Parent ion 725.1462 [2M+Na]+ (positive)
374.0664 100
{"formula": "C16H17NO6S", "precursor_ion": "C32H34N2NaO12S2+", "smiles": "COc1ccc(OC)c(S(=O)(=O)Nc2cccc(C(=O)O)c2C)c1", "name": "3-(2,5-dimethoxybenzenesulfonamido)-2-methylbenzoic acid", "instrument": "Bruker timsTOF Pro 2", "collision_energy": "20/40/60 eV combined", "ccs": "247.0"}
